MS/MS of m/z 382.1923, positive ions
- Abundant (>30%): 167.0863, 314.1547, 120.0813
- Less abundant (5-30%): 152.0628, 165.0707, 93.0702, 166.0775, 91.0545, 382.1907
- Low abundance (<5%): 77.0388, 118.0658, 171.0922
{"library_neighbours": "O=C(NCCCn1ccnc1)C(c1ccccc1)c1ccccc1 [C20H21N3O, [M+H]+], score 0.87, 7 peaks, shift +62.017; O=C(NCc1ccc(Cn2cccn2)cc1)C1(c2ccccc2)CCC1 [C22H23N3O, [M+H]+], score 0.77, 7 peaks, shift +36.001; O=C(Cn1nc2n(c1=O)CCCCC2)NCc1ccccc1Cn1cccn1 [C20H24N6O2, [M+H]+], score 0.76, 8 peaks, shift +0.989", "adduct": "[M+H]+", "formula": "C25H23N3O", "smiles": "O=C(NCc1ccc(Cn2cccn2)cc1)C(c1ccccc1)c1ccccc1", "name": "2,2-diphenyl-N-({4-[(1H-pyrazol-1-yl)methyl]phenyl}methyl)acetamide", "instrument": "Bruker timsTOF Pro 2", "collision_energy": "stepped 20/40/60 eV", "ccs": "189.6"}
